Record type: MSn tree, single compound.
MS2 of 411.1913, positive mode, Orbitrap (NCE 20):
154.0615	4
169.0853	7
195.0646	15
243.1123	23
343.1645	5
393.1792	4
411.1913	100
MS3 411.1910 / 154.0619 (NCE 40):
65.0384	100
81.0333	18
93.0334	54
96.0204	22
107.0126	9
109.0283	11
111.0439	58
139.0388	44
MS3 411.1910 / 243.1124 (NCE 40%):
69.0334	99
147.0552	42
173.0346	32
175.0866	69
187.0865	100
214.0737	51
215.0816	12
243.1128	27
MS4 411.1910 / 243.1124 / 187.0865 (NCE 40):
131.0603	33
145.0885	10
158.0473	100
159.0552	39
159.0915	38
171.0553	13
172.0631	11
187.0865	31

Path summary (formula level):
C23H27N2O5+, minus C15H17N2O2 gives C8H10O3+
C23H27N2O5+, minus C9H12O3 gives C14H15N2O2+, minus C3H4O gives C11H11N2O+
adduct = [M+H]+
formula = C23H26N2O5
smiles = c1(OC)c(OC)cc(C(=O)Nc2ccc3c(c2)N(C(=O)C2CC2)CCC3)cc1OC
